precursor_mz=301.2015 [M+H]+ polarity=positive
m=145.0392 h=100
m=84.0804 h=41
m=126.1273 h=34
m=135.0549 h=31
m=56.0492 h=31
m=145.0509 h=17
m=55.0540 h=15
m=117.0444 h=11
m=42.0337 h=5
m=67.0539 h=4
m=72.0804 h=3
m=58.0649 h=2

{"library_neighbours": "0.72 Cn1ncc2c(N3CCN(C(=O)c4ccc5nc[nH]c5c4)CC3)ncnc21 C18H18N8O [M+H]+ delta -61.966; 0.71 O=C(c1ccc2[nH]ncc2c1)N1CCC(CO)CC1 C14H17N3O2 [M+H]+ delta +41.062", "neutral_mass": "300.1950", "formula": "C17H24N4O", "smiles": "CC(C)N1CCC(N(C)C(=O)c2cnc3[nH]ccc3c2)CC1", "instrument": "Orbitrap ID-X", "collision_energy": "NCE 60"}
